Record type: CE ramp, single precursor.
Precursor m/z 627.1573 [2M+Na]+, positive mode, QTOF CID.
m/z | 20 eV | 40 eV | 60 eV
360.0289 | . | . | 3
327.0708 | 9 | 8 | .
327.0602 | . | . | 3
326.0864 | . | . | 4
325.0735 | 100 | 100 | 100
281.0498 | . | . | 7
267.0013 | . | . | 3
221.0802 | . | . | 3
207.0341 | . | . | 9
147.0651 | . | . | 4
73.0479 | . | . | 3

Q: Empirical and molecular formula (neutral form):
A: C14H14N4O2S
Q: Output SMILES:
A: Cc1nc(Cc2noc(-c3cc4c(s3)CCCC4)n2)no1
